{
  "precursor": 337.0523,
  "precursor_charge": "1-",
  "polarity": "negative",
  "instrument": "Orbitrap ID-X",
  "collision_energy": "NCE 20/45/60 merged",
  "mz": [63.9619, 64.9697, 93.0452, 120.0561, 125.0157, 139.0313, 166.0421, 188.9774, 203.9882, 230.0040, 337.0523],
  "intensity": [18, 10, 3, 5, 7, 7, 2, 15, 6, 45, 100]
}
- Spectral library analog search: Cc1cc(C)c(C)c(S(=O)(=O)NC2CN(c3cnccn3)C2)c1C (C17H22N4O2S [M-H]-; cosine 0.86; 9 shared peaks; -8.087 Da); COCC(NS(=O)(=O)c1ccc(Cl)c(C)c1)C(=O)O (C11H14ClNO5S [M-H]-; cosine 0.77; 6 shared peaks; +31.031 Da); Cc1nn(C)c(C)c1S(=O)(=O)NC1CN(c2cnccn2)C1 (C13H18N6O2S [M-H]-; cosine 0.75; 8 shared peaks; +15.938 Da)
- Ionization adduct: [M-H]-
- Formula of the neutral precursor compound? C14H15ClN4O2S
- Structure, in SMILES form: Cc1ccc(S(=O)(=O)NC2CN(c3cnccn3)C2)cc1Cl
